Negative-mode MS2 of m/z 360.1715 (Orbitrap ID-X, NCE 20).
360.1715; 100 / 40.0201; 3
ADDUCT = [M-H]-
CANDIDATE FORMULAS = C22H23N3O2 (-0.7 ppm), C19H27ClF3N (+1.0 ppm), C15H23N9S (-2.6 ppm), C16H29Cl2N5 (-3.4 ppm), C9H28ClN9O2S (+3.5 ppm); 26 CHNOPSFCl formulas within 5 ppm
FORMULA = C22H23N3O2
SMILES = CC(C)CCN1C(=O)CCc2cc(NC(=O)c3ccc(C#N)cc3)ccc21
